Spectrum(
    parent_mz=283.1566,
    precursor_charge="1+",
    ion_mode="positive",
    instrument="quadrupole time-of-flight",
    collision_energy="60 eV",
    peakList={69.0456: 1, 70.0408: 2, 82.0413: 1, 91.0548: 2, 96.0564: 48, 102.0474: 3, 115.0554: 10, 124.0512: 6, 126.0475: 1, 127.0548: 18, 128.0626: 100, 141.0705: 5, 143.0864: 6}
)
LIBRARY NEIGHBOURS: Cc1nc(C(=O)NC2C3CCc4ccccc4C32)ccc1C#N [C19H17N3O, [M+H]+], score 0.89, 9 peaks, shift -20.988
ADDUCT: [M+H]+
FORMULA: C16H18N4O
RDBE: 10
SMILES: O=C(CCc1nnc[nH]1)N1CC2CCC1c1ccccc12
